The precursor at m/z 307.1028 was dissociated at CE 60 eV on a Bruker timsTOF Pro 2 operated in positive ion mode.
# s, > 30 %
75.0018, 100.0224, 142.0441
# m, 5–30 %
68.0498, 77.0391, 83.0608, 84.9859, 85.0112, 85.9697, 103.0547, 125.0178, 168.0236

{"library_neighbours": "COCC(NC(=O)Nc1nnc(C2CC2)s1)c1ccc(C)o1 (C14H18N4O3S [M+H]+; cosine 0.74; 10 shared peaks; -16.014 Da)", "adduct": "[M+H]+", "formula": "C14H15FN4OS", "fragments": "103.0547 C8H7+, 84.9859 C2HN2S+, 77.0391 C6H5+", "diagnostic_ions": "77.0391 = phenyl", "smiles": "O=C(NCCc1cccc(F)c1)Nc1nnc(C2CC2)s1", "name": "3-(5-cyclopropyl-1,3,4-thiadiazol-2-yl)-1-[2-(3-fluorophenyl)ethyl]urea"}
